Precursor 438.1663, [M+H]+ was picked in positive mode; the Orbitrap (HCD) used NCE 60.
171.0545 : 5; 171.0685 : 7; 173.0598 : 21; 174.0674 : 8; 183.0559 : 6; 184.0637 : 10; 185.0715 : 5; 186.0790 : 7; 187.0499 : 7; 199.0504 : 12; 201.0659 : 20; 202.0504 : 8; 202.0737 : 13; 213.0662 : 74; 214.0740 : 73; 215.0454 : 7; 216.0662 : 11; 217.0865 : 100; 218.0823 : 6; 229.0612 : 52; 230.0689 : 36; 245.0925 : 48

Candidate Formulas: C14H25F2N9OS2 (-0.3 ppm), C23H29ClFNO2S (-0.3 ppm), C23H23N3O6 (+0.8 ppm), C18H30Cl2FN5S (+1.7 ppm), C19H27F4N3S2 (+1.8 ppm); 97 CHNOPSFCl formulas within 5 ppm
Formula: C23H23N3O6
Rdbe: 14
Smiles: COc1ccc(-c2ccc(=O)n(CC(=O)NC(Cc3ccccc3)C(=O)O)n2)cc1OC
